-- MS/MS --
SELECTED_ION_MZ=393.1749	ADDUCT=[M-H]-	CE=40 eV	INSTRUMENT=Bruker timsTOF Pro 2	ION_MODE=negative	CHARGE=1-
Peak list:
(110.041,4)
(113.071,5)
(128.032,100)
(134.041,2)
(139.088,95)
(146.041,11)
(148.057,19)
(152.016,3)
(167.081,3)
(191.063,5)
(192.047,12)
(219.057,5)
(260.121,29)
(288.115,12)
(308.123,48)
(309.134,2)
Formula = C19H24F2N4O3
Rdbe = 9
Smiles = CC(C)NC(=O)N1CCCC1C(=O)NC1CCN(c2c(F)cccc2F)C1=O
